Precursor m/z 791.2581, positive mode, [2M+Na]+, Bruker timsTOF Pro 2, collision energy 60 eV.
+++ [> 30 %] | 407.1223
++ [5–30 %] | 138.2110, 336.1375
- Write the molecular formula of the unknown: C20H21ClN4O2
